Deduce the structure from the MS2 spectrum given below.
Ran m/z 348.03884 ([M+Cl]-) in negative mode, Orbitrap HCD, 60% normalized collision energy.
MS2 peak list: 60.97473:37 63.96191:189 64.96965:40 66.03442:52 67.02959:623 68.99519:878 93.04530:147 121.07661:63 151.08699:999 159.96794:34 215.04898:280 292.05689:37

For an [M+Cl]- ion, the uncharged species has mass 348.03884 - 34.9694 = 313.0694 Da.
Considering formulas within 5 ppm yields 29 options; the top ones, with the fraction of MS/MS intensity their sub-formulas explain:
C13H13F2N3O2S -0.7 ppm, 73%
C10H11F4N3O4 +2.8 ppm, 83%
C9H20N3O3PS2 +3.4 ppm, 73%
C10H14F3N3O3S -4.3 ppm, 100%
A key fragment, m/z 63.96191, matches O2S- derived from C10H14F3N3O3S and has no counterpart in C10H11F4N3O4.
best_formula=C10H14F3N3O3S ppm_error=-4.3 rdbe=4
The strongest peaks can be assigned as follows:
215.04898 C8H11N2O3S-, loss of C2H3ClF3N
151.08699 C8H11N2O-, loss of C2H3ClF3NO2S
121.07661 C7H9N2-, loss of C3H5ClF3NO3S
93.04530 C5H5N2-, loss of C5H9ClF3NO3S
68.99519 CF3-, loss of C9H14ClN3O3S
67.02959 C3H3N2-, loss of C7H11ClF3NO3S
63.96191 O2S-, loss of C10H14ClF3N3O
Bond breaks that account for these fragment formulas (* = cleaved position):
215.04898 *S(=O)(=O)c1cnn(C2CCOCC2)c1
151.08699 *c1cnn(C2CCOCC2)c1
68.99519 *C(F)(F)F
67.02959 *c1cnn(*)c1
Match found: C10H14F3N3O3S / O=S(=O)(NCC(F)(F)F)c1cnn(C2CCOCC2)c1
